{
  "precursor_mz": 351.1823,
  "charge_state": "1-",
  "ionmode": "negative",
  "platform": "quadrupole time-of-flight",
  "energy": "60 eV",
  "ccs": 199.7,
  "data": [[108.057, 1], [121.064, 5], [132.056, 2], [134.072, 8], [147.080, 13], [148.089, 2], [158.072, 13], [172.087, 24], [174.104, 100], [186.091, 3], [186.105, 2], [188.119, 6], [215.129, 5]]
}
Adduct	[M-H]-
Formula	C20H24N4O2
Smiles	O=C(O)c1cccc(CN2CC(c3nc(C4CC4)n[nH]3)C(C3CC3)C2)c1
